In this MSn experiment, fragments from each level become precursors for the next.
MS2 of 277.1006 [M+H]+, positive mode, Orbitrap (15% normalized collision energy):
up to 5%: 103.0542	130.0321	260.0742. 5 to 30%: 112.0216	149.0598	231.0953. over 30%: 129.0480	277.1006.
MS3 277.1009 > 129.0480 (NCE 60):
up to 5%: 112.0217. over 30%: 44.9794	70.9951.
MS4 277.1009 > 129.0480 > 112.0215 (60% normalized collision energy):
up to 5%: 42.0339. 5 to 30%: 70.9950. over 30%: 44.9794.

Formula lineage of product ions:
C14H17N2O2S+ -(C9H8O2)-> C5H9N2S+ -(H3N)-> C5H6NS+
Formula: C14H16N2O2S
Smiles: Cc1nc(CNC(C)(C(=O)O)c2ccccc2)cs1
Name: 2-{[(2-methyl-1,3-thiazol-4-yl)methyl]amino}-2-phenylpropanoic acid
